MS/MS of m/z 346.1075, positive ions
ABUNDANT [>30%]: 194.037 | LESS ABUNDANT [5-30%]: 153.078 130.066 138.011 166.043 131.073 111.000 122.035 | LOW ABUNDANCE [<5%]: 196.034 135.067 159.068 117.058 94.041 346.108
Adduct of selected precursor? [M+H]+
What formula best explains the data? C16H16ClN5O2
Which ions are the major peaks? 194.037 C10H9ClNO+, 153.078 C6H9N4O+, 130.066 C9H8N+
Proposed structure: CNC(=O)c1ccc(NC2CC(=O)N(c3ccccc3Cl)C2)nn1
What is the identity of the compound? 6-{[1-(2-chlorophenyl)-5-oxopyrrolidin-3-yl]amino}-N-methylpyridazine-3-carboxamide
Instrument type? Bruker timsTOF Pro 2
Which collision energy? stepped 20/40/60 eV
Collision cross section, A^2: 184.6
